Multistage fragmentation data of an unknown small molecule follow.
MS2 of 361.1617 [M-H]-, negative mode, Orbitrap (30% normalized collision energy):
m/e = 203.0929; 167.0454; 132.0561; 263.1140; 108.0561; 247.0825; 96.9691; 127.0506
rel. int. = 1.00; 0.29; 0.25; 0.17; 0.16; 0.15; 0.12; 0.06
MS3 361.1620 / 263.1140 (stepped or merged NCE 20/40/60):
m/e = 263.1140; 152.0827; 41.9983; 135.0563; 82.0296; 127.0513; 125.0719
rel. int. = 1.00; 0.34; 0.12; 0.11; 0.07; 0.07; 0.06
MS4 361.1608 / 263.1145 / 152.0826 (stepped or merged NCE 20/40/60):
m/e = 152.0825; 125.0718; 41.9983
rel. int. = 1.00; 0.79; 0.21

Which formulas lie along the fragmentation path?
C16H21N6O4-, minus C4H6N2O gives C12H15N4O3-, minus C5H5NO2 gives C7H10N3O-
{"formula": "C16H22N6O4", "np_class": "Amino acids and Peptides / Small peptides", "smiles": "NC(=O)C1CCCN1C(=O)C(Cc1cnc[nH]1)NC(=O)C1CCC(=O)N1", "name": "protirelin"}
